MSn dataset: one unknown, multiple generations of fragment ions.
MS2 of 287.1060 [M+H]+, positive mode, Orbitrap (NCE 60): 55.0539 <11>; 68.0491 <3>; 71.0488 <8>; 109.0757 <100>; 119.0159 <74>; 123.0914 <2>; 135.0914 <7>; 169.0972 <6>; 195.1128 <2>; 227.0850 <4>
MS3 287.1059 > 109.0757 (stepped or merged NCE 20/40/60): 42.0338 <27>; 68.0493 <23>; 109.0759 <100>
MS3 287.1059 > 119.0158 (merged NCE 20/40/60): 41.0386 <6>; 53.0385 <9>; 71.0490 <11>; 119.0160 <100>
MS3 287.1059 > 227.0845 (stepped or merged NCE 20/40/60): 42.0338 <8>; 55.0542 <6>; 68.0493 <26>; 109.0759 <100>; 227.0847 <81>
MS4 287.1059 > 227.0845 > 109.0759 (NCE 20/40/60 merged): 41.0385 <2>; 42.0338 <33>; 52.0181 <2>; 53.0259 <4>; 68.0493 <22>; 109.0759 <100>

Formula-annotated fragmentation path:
C12H19N2O4S+ -(C6H10O4S)-> C6H9N2+
C12H19N2O4S+ -(C8H12N2O2)-> C4H7O2S+
C12H19N2O4S+ -(C2H4O2)-> C10H15N2O2S+ -(C4H6O2S)-> C6H9N2+
Neutral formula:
C12H18N2O4S
Translate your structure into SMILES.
Cc1nn(C2CCS(=O)(=O)C2)c(C)c1CCC(=O)O
